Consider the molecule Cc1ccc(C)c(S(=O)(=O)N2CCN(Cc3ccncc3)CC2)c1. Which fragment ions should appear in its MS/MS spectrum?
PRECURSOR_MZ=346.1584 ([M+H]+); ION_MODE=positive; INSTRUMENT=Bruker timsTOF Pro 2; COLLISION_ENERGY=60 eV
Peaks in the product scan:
strong (>30%): 80.050 [C5H6N+] 92.050 [C6H6N+] 93.057 [C6H7N+] 135.092 [C8H11N2+]
medium (5-30%): 77.039 [C6H5+] 79.042 [C5H5N+] 79.054 97.077 [C5H9N2+] 103.055 [C8H7+] 105.071 [C8H9+] 106.065 [C7H8N+] 107.061 [C6H7N2+] 119.061 [C7H7N2+] 120.069 [C7H8N2+] 121.077 [C7H9N2+]
weak (<5%): 94.065 [C6H8N+]
CCS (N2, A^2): 187.8
